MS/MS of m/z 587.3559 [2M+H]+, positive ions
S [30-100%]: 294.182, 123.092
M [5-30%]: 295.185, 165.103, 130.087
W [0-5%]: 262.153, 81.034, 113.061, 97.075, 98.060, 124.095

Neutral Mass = 293.1739
Formula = C15H23N3O3
Fragments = 294.182 C15H24N3O3+; 165.103 C9H13N2O+; 123.092 C7H11N2+
Rdbe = 6
Smiles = COC(=O)C1(CNC(=O)CC(C)c2c(C)n[nH]c2C)CC1
Instrument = Bruker timsTOF Pro 2
Collision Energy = 20/40/60 eV combined
Ccs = 234.7
